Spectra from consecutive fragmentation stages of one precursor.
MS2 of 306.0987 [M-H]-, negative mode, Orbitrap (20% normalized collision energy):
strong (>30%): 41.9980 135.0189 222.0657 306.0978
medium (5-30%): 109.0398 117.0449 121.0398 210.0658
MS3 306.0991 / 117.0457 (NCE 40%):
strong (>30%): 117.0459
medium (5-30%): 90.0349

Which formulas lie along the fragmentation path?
C16H12N5O2-, minus C9H7N3O2 gives C7H5N2-
Anyone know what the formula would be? C16H13N5O2
Which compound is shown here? N-(3-cyanophenyl)-1-[(5-methyl-1,2,4-oxadiazol-3-yl)methyl]-1H-pyrrole-2-carboxamide
Enter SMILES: c1cc(C#N)cc(NC(=O)c2cccn2Cc2noc(C)n2)c1
